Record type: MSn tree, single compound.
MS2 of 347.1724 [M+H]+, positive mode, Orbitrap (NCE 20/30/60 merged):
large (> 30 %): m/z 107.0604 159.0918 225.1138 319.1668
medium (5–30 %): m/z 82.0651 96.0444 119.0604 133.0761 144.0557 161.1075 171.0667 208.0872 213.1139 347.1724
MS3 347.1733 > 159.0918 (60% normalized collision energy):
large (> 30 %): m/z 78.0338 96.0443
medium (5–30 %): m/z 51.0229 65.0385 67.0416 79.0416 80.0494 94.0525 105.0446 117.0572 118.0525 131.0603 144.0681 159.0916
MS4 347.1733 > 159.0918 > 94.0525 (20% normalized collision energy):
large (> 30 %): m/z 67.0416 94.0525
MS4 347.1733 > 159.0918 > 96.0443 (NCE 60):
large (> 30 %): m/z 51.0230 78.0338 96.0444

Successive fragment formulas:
C18H19N8+ -(C8H8N6)-> C10H11N2+ -(C5H5)-> C5H6N2+
Formula	C18H18N8
Smiles	c1ccc(NCC2CCN(c3nc4ccccc4n4nnnc34)C2)nc1
